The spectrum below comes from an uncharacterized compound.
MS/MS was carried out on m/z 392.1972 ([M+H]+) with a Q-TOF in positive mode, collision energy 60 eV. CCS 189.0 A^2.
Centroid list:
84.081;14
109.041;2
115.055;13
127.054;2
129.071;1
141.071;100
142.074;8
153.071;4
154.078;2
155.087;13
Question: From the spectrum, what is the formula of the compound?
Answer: C23H25N3O3
Question: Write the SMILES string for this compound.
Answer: Cc1c(C(=O)O)cnn1C1CCN(C(=O)CCc2ccc3ccccc3c2)CC1
Question: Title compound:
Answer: 5-methyl-1-{1-[3-(naphthalen-2-yl)propanoyl]piperidin-4-yl}-1H-pyrazole-4-carboxylic acid
